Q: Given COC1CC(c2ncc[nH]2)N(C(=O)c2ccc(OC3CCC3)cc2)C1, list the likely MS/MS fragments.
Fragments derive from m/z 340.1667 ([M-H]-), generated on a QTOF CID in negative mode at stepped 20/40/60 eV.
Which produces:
Mz 105.046 Int 15 = C6H5N2- | Mz 117.022 Int 2 = C7H3NO- | Mz 117.046 Int 5 = C7H5N2- | Mz 118.030 Int 4 = C7H4NO- | Mz 133.065 Int 3 = C9H9O- | Mz 172.077 Int 2 = C11H10NO- | Mz 190.088 Int 23 = C11H12NO2- | Mz 308.141 Int 100 = C18H18N3O2- | Mz 340.167 Int 15 = C19H22N3O3-
Ion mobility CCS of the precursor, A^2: 191.1
